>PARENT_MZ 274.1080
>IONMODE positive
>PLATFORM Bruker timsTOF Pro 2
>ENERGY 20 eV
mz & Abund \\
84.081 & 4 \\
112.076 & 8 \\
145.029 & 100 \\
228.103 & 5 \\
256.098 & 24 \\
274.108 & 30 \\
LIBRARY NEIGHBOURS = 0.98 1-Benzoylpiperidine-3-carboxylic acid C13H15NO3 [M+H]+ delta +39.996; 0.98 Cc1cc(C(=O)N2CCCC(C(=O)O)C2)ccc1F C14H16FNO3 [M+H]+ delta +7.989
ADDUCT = [M+H]+
CANDIDATE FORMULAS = C8H21ClN3O3P (-0.7 ppm), C15H15NO4 (+2.3 ppm), C9H16N5O3P (+6.0 ppm); 24 CHNOPSFCl formulas within 10 ppm
FORMULA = C15H15NO4
DIAGNOSTIC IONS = 84.081 = tetrahydropyridinium (piperidine type)
SMILES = O=C(O)C1CCCN(C(=O)c2coc3ccccc23)C1
NAME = 1-(1-benzofuran-3-carbonyl)piperidine-3-carboxylic acid
